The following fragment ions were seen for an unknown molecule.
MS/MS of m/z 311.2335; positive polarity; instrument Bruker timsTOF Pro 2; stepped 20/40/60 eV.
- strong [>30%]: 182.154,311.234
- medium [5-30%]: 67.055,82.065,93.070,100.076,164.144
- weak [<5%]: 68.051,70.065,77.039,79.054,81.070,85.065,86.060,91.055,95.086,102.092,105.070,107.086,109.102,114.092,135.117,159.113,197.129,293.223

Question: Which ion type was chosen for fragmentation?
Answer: [M+H]+
Question: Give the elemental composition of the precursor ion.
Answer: C17H31N2O3+
Question: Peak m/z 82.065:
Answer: C5H8N+
Question: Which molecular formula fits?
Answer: C17H30N2O3
Question: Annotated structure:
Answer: O=C(CN1CC(O)CC1C1CCCCC1)NCC1CCCO1
